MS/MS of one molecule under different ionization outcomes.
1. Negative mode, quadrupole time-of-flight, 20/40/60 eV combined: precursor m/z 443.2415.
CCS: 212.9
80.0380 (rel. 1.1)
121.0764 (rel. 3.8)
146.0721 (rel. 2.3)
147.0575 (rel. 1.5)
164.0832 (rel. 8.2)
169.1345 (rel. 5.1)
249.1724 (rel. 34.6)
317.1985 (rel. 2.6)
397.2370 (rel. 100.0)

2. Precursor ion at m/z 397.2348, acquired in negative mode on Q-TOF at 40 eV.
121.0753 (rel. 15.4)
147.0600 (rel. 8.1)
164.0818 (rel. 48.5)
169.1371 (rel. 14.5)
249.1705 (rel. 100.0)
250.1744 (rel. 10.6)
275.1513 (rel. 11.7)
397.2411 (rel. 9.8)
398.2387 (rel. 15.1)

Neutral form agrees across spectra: 398.2433 from 443.2415 as [M+HCOO]-; 398.2421 from 397.2348 as [M-H]-.
1. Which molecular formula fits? C21H30N6O2
2. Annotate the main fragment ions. from the [M+HCOO]- precursor, 397.2370 C21H29N6O2-, 249.1724 C13H21N4O-, 169.1345 C9H17N2O-, 164.0832 C8H10N3O-, 121.0764 C7H9N2-
3. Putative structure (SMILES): CC(C)C(CNC(=O)C1CCn2cncc2C1)NC(=O)C1CCn2cncc2C1
